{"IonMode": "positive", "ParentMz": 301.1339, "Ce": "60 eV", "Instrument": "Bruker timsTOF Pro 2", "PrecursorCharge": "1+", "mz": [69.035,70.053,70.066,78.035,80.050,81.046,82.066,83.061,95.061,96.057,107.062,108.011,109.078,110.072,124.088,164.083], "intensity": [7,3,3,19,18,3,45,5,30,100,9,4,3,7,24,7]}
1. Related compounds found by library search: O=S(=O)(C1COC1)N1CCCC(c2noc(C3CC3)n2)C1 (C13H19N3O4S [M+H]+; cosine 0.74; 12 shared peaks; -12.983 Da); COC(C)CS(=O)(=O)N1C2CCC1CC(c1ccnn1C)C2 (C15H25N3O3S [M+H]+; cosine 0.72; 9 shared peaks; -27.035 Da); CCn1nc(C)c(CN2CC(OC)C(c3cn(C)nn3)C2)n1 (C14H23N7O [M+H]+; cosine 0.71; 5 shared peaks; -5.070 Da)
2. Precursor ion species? [M+H]+
3. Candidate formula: C12H20N4O3S
4. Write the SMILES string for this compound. CN(C)S(=O)(=O)N1CCCC(c2noc(C3CC3)n2)C1
